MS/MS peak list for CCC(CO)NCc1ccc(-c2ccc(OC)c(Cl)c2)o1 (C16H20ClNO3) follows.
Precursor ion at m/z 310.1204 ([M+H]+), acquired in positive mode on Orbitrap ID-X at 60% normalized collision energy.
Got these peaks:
79.0178=46
115.0542=316
128.0620=46
143.0491=212
158.0726=479
169.0051=70
171.0442=107
178.0181=779
186.0679=51
193.0416=44
206.0130=1000
221.0366=991
